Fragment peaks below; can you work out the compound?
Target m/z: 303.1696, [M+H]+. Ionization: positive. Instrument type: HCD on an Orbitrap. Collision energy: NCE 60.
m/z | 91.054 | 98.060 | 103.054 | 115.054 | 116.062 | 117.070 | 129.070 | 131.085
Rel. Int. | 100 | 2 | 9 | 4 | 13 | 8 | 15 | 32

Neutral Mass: 302.1630
Precursor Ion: C17H23N2O3+
Fragments: 131.085 C10H11+, 129.070 C10H9+, 116.062 C9H8+, 103.054 C8H7+, 91.054 C7H7+
Diagnostic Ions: 91.054 = benzyl/tropylium
Formula: C17H22N2O3
Rdbe: 8
Groups: amide, alcohol, benzene ring, piperidine
Smiles: c1cccc(CC2(C(=O)N3CCC(O)(C(N)=O)CC3)CC2)c1
